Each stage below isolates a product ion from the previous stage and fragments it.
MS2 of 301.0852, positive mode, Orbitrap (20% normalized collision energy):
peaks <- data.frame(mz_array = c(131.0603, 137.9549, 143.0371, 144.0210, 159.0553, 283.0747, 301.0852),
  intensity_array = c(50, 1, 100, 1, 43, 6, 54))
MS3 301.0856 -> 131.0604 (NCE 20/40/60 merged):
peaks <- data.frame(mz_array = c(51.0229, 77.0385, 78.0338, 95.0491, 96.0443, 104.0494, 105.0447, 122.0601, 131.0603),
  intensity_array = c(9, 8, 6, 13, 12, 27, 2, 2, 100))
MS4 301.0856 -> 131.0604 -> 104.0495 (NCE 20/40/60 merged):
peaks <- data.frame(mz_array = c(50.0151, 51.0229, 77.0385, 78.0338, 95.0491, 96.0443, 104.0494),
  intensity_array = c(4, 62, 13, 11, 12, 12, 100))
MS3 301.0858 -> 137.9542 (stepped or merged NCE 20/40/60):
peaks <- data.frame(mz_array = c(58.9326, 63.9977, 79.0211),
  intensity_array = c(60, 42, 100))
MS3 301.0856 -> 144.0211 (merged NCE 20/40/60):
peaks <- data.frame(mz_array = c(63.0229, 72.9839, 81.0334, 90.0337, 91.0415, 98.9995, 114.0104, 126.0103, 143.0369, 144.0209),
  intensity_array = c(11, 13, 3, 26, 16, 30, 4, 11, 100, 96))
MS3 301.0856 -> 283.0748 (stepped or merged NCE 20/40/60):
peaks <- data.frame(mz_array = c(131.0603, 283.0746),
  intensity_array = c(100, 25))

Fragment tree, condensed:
C15H14ClN4O+ -(C7H7ClN2O)-> C8H7N2+ -(CHN)-> C7H6N+
C15H14ClN4O+ -(H2O)-> C15H12ClN4+
ADDUCT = [M+H]+
FORMULA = C15H13ClN4O
SMILES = O=C(Cc1c[nH]c2ncccc12)NCc1cc(Cl)ccn1
